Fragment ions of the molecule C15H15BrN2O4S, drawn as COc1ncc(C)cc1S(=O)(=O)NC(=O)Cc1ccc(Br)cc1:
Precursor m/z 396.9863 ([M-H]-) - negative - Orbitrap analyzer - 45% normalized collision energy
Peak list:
30-100%: [78.9185 [Br-]	201.0342 [C7H9N2O3S-]]
5-30%: [41.9981 [CNO-]	122.0484	123.0325]
0-5%: [77.9652 [NO2S-]	138.0560	168.9658 [C7H6Br-]]
